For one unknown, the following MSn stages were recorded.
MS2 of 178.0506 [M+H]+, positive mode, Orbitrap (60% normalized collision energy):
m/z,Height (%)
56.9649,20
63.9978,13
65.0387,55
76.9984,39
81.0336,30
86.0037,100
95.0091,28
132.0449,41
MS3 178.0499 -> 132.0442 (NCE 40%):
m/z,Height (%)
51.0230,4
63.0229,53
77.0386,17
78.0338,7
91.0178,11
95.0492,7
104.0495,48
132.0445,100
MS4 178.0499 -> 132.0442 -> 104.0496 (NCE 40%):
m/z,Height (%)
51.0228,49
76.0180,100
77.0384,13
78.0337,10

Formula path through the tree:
C9H8NO3+ -(CH2O2)-> C8H6NO+ -(CO)-> C7H6N+
Question: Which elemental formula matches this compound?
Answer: C9H7NO3
Question: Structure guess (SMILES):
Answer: n1c(C)oc2ccc(C(=O)O)cc12
